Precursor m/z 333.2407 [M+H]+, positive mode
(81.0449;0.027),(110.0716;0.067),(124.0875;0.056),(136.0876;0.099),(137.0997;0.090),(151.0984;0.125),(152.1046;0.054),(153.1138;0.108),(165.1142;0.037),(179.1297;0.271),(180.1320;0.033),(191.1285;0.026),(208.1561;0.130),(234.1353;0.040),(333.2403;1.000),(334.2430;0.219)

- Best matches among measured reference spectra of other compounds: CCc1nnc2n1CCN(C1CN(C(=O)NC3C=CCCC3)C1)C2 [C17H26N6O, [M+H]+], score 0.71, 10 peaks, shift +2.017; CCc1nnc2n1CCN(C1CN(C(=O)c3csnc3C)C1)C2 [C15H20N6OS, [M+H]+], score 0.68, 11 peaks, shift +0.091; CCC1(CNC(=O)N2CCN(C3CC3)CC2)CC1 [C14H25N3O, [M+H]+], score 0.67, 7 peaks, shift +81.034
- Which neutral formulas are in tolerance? C15H33N4O2P (-2.1 ppm), C17H28N6O (+2.9 ppm), C17H36N2S2 (+4.3 ppm), C19H34F2S (-4.5 ppm), C19H37ClS (+9.0 ppm); 14 CHNOPSFCl formulas within 10 ppm
- Write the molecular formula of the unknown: C17H28N6O
- Peak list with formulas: 208.1561 C10H18N5+; 179.1297 C9H15N4+; 151.0984 C7H11N4+
- Record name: N-(cyclopentylmethyl)-3-{3-ethyl-5H,6H,7H,8H-[1,2,4]triazolo[4,3-a]pyrazin-7-yl}azetidine-1-carboxamide
- Molecular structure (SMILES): CCc1nnc2n1CCN(C1CN(C(=O)NCC3CCCC3)C1)C2
- MS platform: Bruker timsTOF Pro 2
- Energy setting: 20/40/60 eV combined
- Collision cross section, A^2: 185.0
